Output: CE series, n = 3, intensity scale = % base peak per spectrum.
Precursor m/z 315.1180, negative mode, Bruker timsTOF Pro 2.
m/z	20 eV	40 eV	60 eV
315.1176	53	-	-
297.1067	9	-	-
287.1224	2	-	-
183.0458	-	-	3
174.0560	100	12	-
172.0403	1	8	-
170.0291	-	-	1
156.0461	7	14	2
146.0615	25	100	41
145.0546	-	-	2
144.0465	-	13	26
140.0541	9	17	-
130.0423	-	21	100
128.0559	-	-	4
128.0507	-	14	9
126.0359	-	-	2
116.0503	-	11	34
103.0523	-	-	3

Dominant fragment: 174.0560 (C10H8NO2-) at low energy, 130.0423 (C9H6O-) at high energy.
- Ion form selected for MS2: [M-H]-
- Which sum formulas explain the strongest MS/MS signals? 174.0560 C10H8NO2-, 156.0461 C10H6NO-, 146.0615 C9H8NO-, 144.0465 C9H6NO-, 140.0541 C7H10NS-, 130.0423 C9H6O-, 128.0507 C9H6N-, 116.0503 C8H6N-
- What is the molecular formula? C17H20N2O2S
- Connectivity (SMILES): CC(C)Cc1ncc(C(=O)NC2c3ccccc3CC2O)s1
